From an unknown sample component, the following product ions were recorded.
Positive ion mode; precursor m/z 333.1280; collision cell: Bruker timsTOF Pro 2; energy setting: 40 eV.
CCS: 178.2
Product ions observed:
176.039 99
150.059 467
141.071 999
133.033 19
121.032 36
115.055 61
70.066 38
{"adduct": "[M+H]+", "formula": "C17H20N2O3S", "smiles": "CS(=O)(=O)C1CCN(C(=O)NCc2ccc3ccccc3c2)C1", "name": "3-methanesulfonyl-N-[(naphthalen-2-yl)methyl]pyrrolidine-1-carboxamide"}
